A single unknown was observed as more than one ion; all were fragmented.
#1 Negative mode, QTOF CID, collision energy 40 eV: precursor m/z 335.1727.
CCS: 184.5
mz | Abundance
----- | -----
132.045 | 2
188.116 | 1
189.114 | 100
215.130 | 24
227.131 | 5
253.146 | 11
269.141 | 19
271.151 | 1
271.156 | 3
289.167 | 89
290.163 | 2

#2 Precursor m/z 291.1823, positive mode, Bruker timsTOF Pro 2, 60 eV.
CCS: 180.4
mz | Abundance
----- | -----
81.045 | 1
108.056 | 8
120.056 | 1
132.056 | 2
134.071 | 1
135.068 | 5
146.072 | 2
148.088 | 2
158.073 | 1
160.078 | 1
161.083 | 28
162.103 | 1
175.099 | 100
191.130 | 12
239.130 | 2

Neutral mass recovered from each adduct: 290.1745 from 335.1727 as [M+HCOO]-; 290.1750 from 291.1823 as [M+H]+.
Which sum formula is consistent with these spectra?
C15H22N4O2
Annotate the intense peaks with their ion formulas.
from the [M+HCOO]- precursor, 289.167 C15H21N4O2-, 253.146 C15H17N4-, 227.131 C13H15N4-, 215.130 C12H15N4-, 189.114 C10H13N4-
Annotated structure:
N(c1nccn2nc(C(C)(C)C)cc12)C1CC(O)C(O)C1
